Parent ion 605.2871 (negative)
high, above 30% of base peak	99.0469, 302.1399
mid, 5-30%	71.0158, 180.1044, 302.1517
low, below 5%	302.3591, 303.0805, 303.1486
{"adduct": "[2M-H]-", "formula": "C14H22FNO5", "fragments": "99.0469 C5H7O2-, 71.0158 C3H3O2-", "smiles": "O=C(OCCCF)N1CCCC(O)(C2(C(=O)O)CCC2)C1", "instrument": "Bruker timsTOF Pro 2", "collision_energy": "60 eV", "ccs": "234.8"}
